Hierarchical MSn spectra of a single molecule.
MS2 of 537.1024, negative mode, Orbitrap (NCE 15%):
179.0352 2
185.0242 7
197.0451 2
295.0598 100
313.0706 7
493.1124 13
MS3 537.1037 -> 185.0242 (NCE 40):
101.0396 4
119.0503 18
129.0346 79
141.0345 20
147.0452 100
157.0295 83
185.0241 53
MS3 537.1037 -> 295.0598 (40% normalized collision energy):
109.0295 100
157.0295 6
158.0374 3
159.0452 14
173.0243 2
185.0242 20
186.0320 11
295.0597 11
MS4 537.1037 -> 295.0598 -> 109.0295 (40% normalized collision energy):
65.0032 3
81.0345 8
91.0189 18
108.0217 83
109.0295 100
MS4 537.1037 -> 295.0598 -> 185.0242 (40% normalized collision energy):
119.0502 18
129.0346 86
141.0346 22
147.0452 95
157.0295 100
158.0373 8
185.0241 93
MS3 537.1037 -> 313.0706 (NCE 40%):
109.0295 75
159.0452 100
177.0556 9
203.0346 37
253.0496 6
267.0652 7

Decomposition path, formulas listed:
C27H21O12- -(C16H16O9)-> C11H5O3-
C27H21O12- -(C10H10O7)-> C17H11O5- -(C11H6O3)-> C6H5O2-
C27H21O12- -(C10H10O7)-> C17H11O5- -(C6H6O2)-> C11H5O3-
C27H21O12- -(C10H8O6)-> C17H13O6-
Question: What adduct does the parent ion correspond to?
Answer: [M-H]-
Question: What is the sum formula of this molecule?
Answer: C27H22O12
Question: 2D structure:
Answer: c12c(C=CC(=O)O)ccc(O)c1OC(c1ccc(O)c(O)c1)C2C(=O)OC(Cc1ccc(O)c(O)c1)C(=O)O
